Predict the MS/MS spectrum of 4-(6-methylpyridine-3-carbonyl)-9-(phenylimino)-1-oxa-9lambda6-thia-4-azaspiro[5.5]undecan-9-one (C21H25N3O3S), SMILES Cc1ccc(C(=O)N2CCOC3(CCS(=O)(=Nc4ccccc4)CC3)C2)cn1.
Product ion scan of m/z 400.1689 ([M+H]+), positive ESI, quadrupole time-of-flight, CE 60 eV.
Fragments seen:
[(65.0395 2) [C5H5+]  (92.0500 100) [C6H6N+]  (108.0449 4) [C6H6NO+]  (113.0425 3)  (120.0448 27) [C7H6NO+]  (122.0609 3) [C7H8NO+]  (138.0559 5) [C7H8NO2+]  (163.0872 2) [C9H11N2O+]]
Collision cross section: 198.9
